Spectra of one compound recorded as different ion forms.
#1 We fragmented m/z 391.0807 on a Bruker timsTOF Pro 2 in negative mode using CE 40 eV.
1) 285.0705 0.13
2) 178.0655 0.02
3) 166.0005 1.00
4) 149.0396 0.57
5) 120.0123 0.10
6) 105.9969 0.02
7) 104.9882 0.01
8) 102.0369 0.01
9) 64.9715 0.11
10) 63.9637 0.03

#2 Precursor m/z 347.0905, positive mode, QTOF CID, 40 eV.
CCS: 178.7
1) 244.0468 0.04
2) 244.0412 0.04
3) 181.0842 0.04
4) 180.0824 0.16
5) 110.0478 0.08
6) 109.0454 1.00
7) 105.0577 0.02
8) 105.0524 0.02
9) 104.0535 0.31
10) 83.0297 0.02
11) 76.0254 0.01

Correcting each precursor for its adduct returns 346.0825 from 391.0807 as [M+HCOO]-, 346.0832 from 347.0905 as [M+H]+.
Formula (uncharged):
C14H19FN2O3S2
Write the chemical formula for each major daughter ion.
from the [M+HCOO]- precursor, 166.0005 C4H8NO2S2-, 120.0123 C3H6NO2S-, 64.9715 HO2S-
Give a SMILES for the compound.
O=C(Cc1ccc(F)cc1)NCCS(=O)(=O)N1CCSCC1
Annotated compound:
2-(4-fluorophenyl)-N-[2-(thiomorpholine-4-sulfonyl)ethyl]acetamide
